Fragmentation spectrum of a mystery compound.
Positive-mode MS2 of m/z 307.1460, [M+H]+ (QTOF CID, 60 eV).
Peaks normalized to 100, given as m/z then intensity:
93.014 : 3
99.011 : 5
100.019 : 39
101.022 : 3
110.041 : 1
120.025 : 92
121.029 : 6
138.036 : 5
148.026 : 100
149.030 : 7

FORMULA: C16H19FN2O3
SMILES: COCCN(C(=O)c1ccc(F)c(C#N)c1)C1CCOC1C
